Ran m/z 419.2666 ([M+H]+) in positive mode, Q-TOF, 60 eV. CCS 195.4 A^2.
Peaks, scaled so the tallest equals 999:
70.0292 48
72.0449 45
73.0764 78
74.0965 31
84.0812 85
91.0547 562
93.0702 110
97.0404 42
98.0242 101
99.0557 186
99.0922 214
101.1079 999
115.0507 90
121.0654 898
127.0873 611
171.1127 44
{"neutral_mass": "418.2580", "precursor_ion": "C22H35N4O4+", "fragments": "127.0873 C6H11N2O+; 121.0654 C8H9O+; 101.1079 C5H13N2+; 99.0922 C5H11N2+; 91.0547 C7H7+", "formula": "C22H34N4O4", "smiles": "CCC(C)NC(=O)CCNC(=O)N1CCCN(C(=O)Cc2ccccc2OC)CC1"}
